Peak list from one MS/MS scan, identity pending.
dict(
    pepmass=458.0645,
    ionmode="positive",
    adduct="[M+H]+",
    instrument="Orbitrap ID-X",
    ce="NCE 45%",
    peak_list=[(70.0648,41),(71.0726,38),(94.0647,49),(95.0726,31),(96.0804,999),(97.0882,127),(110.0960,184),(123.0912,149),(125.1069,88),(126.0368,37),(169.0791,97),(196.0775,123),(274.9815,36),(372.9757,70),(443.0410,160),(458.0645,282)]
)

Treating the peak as [M+H]+ leaves a neutral of 458.0645 - 1.0073 = 457.0572 Da.
Elemental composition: C20H20BrN5OS, +0.1 ppm, RDBE 13.
With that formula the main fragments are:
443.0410 C19H18BrN5OS+, loss of a methyl radical (CH3)
372.9757 C15H10BrN4OS+, loss of C5H11N
196.0775 C8H12N4S+, loss of C12H9BrNO
97.0882 C6H11N+, loss of C14H10BrN4OS
96.0804 C6H10N+, loss of C14H11BrN4OS
71.0726 C4H9N+, loss of C16H12BrN4OS
70.0648 C4H8N+, loss of C16H13BrN4OS
Substructure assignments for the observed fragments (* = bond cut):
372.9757 *C(*)c1nnc2sc(-c3cc4ccccc4c(Br)c3OC)nn12
97.0882 *C1CCN(C)CC1
96.0804 *C1CCN(C)CC1
Conclusion: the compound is n1nc2sc(-c3cc4ccccc4c(Br)c3OC)nn2c1C1CCN(C)CC1, formula C20H20BrN5OS.
Isomers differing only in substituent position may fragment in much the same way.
